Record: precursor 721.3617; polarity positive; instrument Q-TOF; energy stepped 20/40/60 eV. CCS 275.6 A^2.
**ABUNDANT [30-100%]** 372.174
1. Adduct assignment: [2M+Na]+
2. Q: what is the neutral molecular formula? C20H25F2NO2
3. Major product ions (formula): 372.174 C20H25F2NNaO2+
4. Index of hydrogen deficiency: 8
